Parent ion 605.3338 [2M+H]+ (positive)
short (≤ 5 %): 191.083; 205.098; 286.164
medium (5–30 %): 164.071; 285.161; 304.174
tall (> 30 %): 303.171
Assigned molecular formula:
C17H22N2O3
What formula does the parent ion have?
C34H45N4O6+
Assign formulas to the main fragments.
303.171 C17H23N2O3+; 285.161 C17H21N2O2+; 164.071 C9H10NO2+
Tentative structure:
CC(C)c1cc(C(=O)N2CC3CC4CC3C2C4O)cc(O)n1
Which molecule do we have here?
4-[2-hydroxy-6-(propan-2-yl)pyridine-4-carbonyl]-4-azatricyclo[4.2.1.0,3,7]nonan-2-ol
Which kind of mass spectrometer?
Bruker timsTOF Pro 2
Which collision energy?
stepped 20/40/60 eV
Collision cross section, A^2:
252.8
